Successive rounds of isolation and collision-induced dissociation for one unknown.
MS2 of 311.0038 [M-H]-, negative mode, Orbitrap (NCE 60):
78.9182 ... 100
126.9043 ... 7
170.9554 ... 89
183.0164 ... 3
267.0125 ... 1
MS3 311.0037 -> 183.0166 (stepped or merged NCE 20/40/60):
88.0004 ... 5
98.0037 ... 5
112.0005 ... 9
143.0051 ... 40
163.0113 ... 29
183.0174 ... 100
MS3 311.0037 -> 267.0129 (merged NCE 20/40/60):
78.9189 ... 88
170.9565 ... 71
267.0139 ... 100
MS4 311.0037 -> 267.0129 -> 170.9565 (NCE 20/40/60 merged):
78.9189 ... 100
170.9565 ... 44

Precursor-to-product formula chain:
C12H12BrN2O3- -(CO2)-> C11H12BrN2O- -(C6H8O)-> C5H4BrN2-
{"formula": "C12H13BrN2O3", "smiles": "O=C(O)C1CCC(C(=O)Nc2ccc(Br)cn2)C1"}
